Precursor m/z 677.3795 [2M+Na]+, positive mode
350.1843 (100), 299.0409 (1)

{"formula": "C19H25N3O2", "instrument": "Bruker timsTOF Pro 2", "collision_energy": "60 eV", "ccs": "264.1"}
